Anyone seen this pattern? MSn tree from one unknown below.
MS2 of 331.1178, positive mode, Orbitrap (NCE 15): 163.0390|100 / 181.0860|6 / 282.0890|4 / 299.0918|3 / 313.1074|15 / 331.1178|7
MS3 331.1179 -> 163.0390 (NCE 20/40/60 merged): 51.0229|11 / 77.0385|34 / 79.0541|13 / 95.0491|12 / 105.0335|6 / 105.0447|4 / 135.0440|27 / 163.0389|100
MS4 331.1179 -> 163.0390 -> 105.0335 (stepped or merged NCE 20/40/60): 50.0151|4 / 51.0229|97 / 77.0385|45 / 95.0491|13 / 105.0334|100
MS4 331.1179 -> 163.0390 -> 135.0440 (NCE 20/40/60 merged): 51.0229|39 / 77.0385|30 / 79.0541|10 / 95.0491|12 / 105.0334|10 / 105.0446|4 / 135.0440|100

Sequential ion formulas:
C18H19O6+ -(C9H12O3)-> C9H7O3+ -(C2H2O2)-> C7H5O+
C18H19O6+ -(C9H12O3)-> C9H7O3+ -(CO)-> C8H7O2+
The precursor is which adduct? [M+H-H2O]+
Candidate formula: C18H20O7
SMILES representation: COc1cc(C(O)c2cc3c(cc2CO)OCO3)cc(OC)c1OC
Assigned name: [6-(hydroxymethyl)-1,3-benzodioxol-5-yl](3,4,5-trimethoxyphenyl)methanol
